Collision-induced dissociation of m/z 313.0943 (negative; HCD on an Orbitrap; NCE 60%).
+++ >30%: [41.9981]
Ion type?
[M-H]-
Monoisotopic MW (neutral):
314.1015
Predicted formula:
C15H14N4O4
MS2 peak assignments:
41.9981 CNO-
Which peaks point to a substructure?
41.9981 = cyanate
Structure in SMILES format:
c1(-c2noc(=O)[nH]2)ccc(C(=O)N2CC3(CNC(=O)C3)C2)cc1
